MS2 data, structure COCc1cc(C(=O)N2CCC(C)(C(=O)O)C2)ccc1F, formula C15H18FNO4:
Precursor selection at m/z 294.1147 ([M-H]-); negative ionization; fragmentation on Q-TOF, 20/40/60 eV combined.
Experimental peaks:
87.025;3 "C7H3-"
107.031;17 "C7H4F-"
139.057;37 "C8H8FO-"
182.063;12 "C9H9FNO2-"
250.125;100 "C14H17FNO2-"
264.105;3 "C14H15FNO3-"
294.115;76 "C15H17FNO4-"
